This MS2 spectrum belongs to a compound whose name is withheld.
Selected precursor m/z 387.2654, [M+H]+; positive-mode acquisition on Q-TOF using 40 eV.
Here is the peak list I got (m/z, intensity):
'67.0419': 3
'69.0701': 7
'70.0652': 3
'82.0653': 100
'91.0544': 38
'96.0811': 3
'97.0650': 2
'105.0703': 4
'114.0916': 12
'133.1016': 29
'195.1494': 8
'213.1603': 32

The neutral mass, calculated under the [M+H]+ assumption, is 387.2654 - 1.0073 = 386.2581 Da.
The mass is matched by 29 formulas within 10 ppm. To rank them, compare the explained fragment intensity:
C20H35FN2O4 +0.1 ppm, 100%
C16H34N8OS +1.3 ppm, 100%
C23H34N2O3 +3.1 ppm, 100%
Result: C23H34N2O3 (+3.1 ppm, RDBE 8). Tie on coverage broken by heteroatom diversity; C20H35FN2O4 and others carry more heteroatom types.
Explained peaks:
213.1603 C11H21N2O2+, loss of C12H14O
195.1494 C11H19N2O+, loss of C12H16O2
133.1016 C10H13+, loss of C13H22N2O3
114.0916 C6H12NO+, loss of C17H23NO2
91.0544 C7H7+, loss of C16H28N2O3; benzyl/tropylium
82.0653 C5H8N+, loss of C18H27NO3
69.0701 C5H9+, loss of C18H26N2O3
Parts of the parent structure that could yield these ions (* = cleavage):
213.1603 *N1CCC(O)(CNC(=O)C2(C)CCC2)C1
195.1494 *N1CCC(*)(CNC(=O)C2(C)CCC2)C1
133.1016 *C(c1ccccc1)C(C)C
114.0916 *NC(=O)C1(C)CCC1
Conclusion: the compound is CC(C)C(CC(=O)N1CCC(O)(CNC(=O)C2(C)CCC2)C1)c1ccccc1, formula C23H34N2O3.
